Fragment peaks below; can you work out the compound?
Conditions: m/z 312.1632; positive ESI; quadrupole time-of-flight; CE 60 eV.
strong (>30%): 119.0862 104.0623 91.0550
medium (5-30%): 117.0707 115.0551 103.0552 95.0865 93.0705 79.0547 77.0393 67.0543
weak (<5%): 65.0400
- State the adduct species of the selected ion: [M+H]+
- Determine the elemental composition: C16H25NO3S
- Functional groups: sulfonamide; benzene ring
- Propose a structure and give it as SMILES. Cc1cc(C)cc(C)c1S(=O)(=O)NC(C)C1CCOCC1
